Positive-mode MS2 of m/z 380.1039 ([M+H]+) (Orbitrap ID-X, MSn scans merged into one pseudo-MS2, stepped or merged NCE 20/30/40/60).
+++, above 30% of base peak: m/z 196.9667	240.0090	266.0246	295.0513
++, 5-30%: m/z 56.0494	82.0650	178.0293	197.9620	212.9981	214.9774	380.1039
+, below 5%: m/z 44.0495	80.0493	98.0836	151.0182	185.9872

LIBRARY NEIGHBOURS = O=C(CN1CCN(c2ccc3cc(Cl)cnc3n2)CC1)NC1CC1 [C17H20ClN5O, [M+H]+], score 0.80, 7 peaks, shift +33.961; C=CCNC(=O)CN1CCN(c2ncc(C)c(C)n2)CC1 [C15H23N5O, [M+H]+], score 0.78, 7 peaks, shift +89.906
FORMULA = C17H19Cl2N5O
FRAGMENTS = 295.0513 C13H13Cl2N4+, 266.0246 C12H10Cl2N3+, 240.0090 C10H8Cl2N3+, 196.9667 C8H3Cl2N2+, 82.0650 C5H8N+, 80.0493 C5H6N+, 56.0494 C3H6N+
SMILES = C1CN(c2cnc3cc(Cl)c(Cl)cc3n2)CCN1CC(=O)NC1CC1
